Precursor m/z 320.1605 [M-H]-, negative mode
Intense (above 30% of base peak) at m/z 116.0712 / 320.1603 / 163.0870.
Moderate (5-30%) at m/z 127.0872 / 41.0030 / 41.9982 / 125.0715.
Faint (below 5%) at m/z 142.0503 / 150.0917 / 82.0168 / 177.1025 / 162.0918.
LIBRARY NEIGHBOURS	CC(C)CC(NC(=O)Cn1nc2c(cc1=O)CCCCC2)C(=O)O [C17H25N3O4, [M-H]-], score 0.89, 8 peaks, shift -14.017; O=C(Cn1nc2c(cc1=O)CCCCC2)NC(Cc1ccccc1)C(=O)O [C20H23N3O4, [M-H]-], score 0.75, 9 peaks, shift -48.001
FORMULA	C16H23N3O4
RDBE	7
NAME	3-Methyl-2-(2-(3-oxo-2H,3H,5H,6H,7H,8H,9H-cyclohepta(C)pyridazin-2-YL)acetamido)butanoic acid
SMILES	CC(C)C(NC(=O)Cn1nc2c(cc1=O)CCCCC2)C(=O)O
INSTRUMENT	Orbitrap ID-X, MSn scans merged into one pseudo-MS2
COLLISION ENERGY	NCE 20/40/45/60 merged
